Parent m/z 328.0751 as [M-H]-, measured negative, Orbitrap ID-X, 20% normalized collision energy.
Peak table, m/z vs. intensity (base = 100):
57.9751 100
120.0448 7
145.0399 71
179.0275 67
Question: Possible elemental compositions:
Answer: C9H12FN9O2S (+1.5 ppm), C16H15N3O3S (-3.1 ppm), C12H17ClN5O2P (+4.7 ppm); 35 CHNOPSFCl formulas within 5 ppm
Question: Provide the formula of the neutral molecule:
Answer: C16H15N3O3S
Question: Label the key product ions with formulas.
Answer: 179.0275 C8H7N2OS-, 145.0399 C8H5N2O-, 57.9751 CNS-
Question: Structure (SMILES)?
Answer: COc1cccc(NC(=O)NC(=S)NC(=O)c2ccccc2)c1
